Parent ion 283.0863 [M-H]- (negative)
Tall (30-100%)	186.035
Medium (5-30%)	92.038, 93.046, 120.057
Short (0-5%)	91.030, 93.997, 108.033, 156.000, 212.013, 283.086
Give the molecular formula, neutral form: C11H16N4O3S. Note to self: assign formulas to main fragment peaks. 186.035 C6H8N3O2S-, 156.000 C5H4N2O2S-, 120.057 C6H6N3-, 93.046 C5H5N2-, 92.038 C5H4N2-. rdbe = 6. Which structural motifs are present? sulfonamide, urea, pyridine. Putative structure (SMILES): CNS(=O)(=O)c1ccc(NC(=O)NC2CCC2)nc1. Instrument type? Bruker timsTOF Pro 2. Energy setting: stepped 20/40/60 eV.
